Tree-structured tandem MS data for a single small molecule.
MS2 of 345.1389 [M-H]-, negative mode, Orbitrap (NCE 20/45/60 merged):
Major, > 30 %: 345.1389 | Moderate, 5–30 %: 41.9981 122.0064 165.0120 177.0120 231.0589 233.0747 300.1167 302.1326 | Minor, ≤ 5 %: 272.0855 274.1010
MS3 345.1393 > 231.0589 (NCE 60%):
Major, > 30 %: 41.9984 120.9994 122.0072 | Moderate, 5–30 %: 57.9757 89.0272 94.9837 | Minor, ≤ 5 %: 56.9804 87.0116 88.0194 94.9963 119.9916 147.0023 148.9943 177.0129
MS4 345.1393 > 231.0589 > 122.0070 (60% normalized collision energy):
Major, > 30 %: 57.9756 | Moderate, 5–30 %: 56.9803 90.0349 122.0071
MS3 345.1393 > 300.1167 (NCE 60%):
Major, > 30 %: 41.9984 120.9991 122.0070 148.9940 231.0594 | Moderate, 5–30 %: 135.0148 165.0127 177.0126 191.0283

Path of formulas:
C17H21N4O2S- -(C5H10N2O)-> C12H11N2OS- -(C6H7NO)-> C6H4NS-
C17H21N4O2S- -(CH3NO)-> C16H18N3OS-
Q: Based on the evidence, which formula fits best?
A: C17H22N4O2S
Q: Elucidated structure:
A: C1CN(C(=O)c2cc3ccsc3[nH]2)CCC1N1CCCC1C(N)=O
Q: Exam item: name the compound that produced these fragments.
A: 1-(1-{6H-thieno[2,3-b]pyrrole-5-carbonyl}piperidin-4-yl)pyrrolidine-2-carboxamide
